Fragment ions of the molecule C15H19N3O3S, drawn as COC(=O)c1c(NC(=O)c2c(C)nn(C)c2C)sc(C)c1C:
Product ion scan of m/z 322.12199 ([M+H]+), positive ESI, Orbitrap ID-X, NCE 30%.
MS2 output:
(137.07092;22.5) C7H9N2O+
(180.01155;37.3) C8H6NO2S+
(290.09625;100.0) C14H16N3O2S+
